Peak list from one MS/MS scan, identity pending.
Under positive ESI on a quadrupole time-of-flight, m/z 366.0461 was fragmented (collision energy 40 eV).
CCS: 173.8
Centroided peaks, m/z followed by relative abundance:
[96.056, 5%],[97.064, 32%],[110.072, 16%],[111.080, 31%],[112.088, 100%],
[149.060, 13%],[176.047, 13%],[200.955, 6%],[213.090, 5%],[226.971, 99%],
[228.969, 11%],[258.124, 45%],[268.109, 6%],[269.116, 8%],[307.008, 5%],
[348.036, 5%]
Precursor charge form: [M+H]+. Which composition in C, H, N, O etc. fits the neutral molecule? C15H16BrN3O3. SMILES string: C1COc2cc(CC(=O)N(C)c3ccn(C)n3)c(Br)cc2O1.
